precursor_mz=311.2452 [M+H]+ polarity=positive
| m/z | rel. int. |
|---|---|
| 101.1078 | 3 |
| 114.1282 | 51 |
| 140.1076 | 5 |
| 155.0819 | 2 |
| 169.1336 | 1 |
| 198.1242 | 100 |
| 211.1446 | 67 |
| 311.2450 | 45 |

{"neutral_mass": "310.2369", "formula": "C16H30N4O2", "fragments": "211.1446 C11H19N2O2+, 198.1242 C9H16N3O2+, 114.1282 C7H16N+", "smiles": "C1N(C(=O)NCCC(=O)N2CCN(C)CC2)CCCC1(C)C", "instrument": "Bruker timsTOF Pro 2", "collision_energy": "20 eV"}
